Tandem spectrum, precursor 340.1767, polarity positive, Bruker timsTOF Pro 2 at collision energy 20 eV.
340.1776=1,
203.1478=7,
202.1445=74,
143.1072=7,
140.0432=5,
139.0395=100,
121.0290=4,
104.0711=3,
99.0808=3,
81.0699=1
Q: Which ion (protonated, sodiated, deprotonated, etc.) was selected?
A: [M+H]+
Q: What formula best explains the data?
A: C17H25NO6
Q: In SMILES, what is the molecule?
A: Cc1oc(CN(C)C(=O)C(C)OCC2CCCCO2)cc1C(=O)O
Q: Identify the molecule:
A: 2-methyl-5-({N-methyl-2-[(oxan-2-yl)methoxy]propanamido}methyl)furan-3-carboxylic acid
